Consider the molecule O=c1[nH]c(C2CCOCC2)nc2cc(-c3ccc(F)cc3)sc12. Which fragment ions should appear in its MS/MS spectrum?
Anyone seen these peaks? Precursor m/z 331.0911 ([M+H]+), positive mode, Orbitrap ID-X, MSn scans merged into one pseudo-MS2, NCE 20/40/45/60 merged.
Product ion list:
mz_values = [331.091,313.080,297.049,284.042,285.049,301.081,298.057,148.055,220.023,230.044,287.065,67.054,255.039,82.029,311.065,165.017];
intensity_values = [100,32,20,18,17,16,15,6,6,5,5,4,4,3,3,3];
assignment = ["C17H16FN2O2S+","C17H14FN2OS+","C16H10FN2OS+","C15H9FN2OS+","C15H10FN2OS+","C16H14FN2OS+","C16H11FN2OS+","","","","C15H12FN2OS+","C5H7+","C14H8FN2S+","","",""]
